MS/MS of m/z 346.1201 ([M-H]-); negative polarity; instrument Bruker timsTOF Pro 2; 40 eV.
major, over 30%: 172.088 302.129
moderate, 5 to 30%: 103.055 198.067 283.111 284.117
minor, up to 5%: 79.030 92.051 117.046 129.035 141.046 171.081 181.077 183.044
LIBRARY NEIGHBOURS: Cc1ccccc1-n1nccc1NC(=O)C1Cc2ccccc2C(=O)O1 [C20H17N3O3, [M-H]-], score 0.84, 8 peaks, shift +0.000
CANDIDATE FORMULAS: C20H17N3O3 (+1.1 ppm), C12H22ClN7OS (-6.1 ppm), C15H23FNO5P (-6.9 ppm), C9H23Cl2N7O3 (+9.9 ppm); 74 CHNOPSFCl formulas within 10 ppm
FORMULA: C20H17N3O3
PRECURSOR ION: C20H16N3O3-
NEUTRAL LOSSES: CO2 (carbon dioxide) to 302.129
SMILES: Cc1cnn(-c2ccccc2)c1NC(=O)C1Cc2ccccc2C(=O)O1
